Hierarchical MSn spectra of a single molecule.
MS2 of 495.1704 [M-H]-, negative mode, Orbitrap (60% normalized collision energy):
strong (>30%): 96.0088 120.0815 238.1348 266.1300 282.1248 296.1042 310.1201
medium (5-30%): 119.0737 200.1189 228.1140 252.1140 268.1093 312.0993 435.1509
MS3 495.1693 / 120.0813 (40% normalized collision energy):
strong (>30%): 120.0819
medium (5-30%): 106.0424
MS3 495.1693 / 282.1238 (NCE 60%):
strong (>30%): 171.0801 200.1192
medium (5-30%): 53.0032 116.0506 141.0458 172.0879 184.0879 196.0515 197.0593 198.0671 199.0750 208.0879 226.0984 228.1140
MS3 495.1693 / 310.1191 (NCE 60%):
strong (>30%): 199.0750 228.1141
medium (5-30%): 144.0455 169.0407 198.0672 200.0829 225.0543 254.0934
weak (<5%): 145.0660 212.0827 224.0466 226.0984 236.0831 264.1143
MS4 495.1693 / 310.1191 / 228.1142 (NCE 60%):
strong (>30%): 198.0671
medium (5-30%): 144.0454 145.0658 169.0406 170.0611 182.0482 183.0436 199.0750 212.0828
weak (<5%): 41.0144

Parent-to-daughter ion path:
C25H27N4O5S-, minus C17H17N3O5S gives C8H10N-
C25H27N4O5S-, minus C9H11NO3S gives C16H16N3O2-
C25H27N4O5S-, minus C8H11NO2S gives C17H16N3O3-, minus C4H2O2 gives C13H14N3O-
{"formula": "C25H28N4O5S", "smiles": "CCCc1nn2c(c1-c1ccc(OC)c(S(=O)(=O)Nc3ccc(CC)cc3)c1)NC(=O)CCC2=O"}
